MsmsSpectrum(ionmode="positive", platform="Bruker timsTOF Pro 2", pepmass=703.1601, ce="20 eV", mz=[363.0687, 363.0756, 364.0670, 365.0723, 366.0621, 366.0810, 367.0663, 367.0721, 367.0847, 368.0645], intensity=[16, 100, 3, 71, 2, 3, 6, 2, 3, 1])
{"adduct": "[2M+Na]+", "formula": "C15H18Cl2N4O"}
